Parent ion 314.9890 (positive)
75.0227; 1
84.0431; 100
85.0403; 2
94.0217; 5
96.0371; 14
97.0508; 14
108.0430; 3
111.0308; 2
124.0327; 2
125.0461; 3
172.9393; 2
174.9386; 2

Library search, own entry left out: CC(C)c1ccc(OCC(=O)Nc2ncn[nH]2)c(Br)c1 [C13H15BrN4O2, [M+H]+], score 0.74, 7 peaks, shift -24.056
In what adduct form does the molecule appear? [M+H]+
Neutral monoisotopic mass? 313.9815
Identify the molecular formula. C10H8BrFN4O2
Can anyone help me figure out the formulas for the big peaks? 97.0508 C3H5N4+; 96.0371 C6H5F+; 94.0217 C6H3F+
Which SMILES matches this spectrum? c1cc(OCC(=O)Nc2nnc[nH]2)c(F)cc1Br
Substance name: 2-(4-bromo-2-fluorophenoxy)-N-(4H-1,2,4-triazol-3-yl)acetamide
MS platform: Bruker timsTOF Pro 2
Which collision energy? 60 eV
CCS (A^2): 165.5
